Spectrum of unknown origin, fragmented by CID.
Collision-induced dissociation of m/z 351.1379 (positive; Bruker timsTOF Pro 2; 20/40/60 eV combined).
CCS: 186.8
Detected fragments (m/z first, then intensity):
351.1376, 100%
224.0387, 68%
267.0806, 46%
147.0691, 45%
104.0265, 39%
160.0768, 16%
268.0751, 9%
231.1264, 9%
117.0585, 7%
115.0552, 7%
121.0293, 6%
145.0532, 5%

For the [M+H]+ case the neutral comes to 351.1379 - 1.0073 = 350.1306 Da.
Of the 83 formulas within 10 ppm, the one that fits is C17H22N2O4S (+1.7 ppm, RDBE 8).
Main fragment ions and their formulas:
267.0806 C12H15N2O3S+, loss of C5H8O
231.1264 C14H17NO2+, loss of C3H6NO2S
224.0387 C10H10NO3S+, loss of C7H13NO
160.0768 C10H10NO+, loss of C7H13NO3S
147.0691 C9H9NO+, loss of C8H14NO3S
145.0532 C9H7NO+, loss of C8H16NO3S
121.0293 C7H5O2+, loss of C10H18N2O2S
117.0585 C8H7N+, loss of C9H16NO4S
104.0265 C7H4O+, loss of C10H19N2O3S
Fragment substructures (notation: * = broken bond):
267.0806 *CCN(*)C(=O)c1ccc(S(=O)(=O)NC2CC2)cc1
231.1264 *c1ccc(C(=O)N2CCOCC2C2CC2)cc1
224.0387 *C(=O)c1ccc(S(=O)(=O)NC2CC2)cc1
104.0265 *C(=O)c1ccc(*)cc1
The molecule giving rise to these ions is O=C(c1ccc(S(=O)(=O)NC2CC2)cc1)N1CCOCC1C1CC1 (C17H22N2O4S).
